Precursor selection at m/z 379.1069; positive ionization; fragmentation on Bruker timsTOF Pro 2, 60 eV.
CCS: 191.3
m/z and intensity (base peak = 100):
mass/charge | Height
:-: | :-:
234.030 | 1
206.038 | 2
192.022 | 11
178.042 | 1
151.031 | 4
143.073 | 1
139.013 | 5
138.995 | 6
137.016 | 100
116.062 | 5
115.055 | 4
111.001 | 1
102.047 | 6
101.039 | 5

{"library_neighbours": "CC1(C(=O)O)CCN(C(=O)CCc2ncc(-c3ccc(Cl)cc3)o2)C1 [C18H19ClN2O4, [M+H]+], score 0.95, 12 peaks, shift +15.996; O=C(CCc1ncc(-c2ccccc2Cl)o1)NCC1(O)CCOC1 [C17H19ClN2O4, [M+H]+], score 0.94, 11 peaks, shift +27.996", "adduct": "[M+H]+", "candidate_formulas": "C18H19ClN2O5 (+3.6 ppm), C13H28Cl2N2O2S2 (+7.1 ppm), C14H21ClFN4O3P (-7.3 ppm), C10H16FN8O5P (+8.2 ppm); 153 CHNOPSFCl formulas within 10 ppm", "formula": "C18H19ClN2O5", "fragments": "192.022 C10H7ClNO+", "rdbe": "10", "smiles": "C(CC(=O)N1CCOC(CC(=O)O)C1)c1ncc(-c2ccccc2Cl)o1", "name": "2-(4-{3-[5-(2-chlorophenyl)-1,3-oxazol-2-yl]propanoyl}morpholin-2-yl)acetic acid"}
